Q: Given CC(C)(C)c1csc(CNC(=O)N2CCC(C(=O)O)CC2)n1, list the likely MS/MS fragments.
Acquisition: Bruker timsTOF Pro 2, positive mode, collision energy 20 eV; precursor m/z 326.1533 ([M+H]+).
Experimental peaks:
{130.0870=33 154.0690=7 156.0663=2 197.0751=100 199.0720=5 326.1536=19}
Collision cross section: 179.7
